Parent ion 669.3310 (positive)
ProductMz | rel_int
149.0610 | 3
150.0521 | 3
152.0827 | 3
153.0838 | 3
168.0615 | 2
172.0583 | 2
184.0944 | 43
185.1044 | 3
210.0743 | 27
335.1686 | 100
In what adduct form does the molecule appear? [2M+H]+
Molecular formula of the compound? C14H21F3N4O2
Q: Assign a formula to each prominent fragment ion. 335.1686 C14H22F3N4O2+; 184.0944 C7H13F3NO+
From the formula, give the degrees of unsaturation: 5
functional_groups: alcohol; urea; piperidine; pyrazole; trifluoromethyl
Please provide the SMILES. Cn1cc(CCNC(=O)N2CCC(C(O)C(F)(F)F)CC2)cn1
Which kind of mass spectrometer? Bruker timsTOF Pro 2
Collision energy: 20/40/60 eV combined
Collision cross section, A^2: 226.2
